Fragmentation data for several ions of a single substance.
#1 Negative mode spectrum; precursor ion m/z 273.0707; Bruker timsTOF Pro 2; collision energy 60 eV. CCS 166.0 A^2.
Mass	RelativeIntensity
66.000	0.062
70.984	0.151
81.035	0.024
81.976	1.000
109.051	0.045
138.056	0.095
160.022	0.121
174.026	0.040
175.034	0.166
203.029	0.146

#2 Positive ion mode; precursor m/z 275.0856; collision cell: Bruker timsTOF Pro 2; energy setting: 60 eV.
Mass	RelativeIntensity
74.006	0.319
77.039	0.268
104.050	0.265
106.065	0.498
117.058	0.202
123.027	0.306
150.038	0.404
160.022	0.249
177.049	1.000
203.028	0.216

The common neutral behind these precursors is 274.0780 from 273.0707 as [M-H]-; 274.0783 from 275.0856 as [M+H]+.
FORMULA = C14H14N2O2S
FRAGMENTS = from the [M+H]+ precursor, 203.028 C10H7N2OS+, 177.049 C9H9N2S+, 160.022 C9H6NS+, 77.039 C6H5+
SMILES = O=C(Nc1cc(-c2ccccc2)ns1)C1CCCO1
NAME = N-(3-phenyl-1,2-thiazol-5-yl)oxolane-2-carboxamide
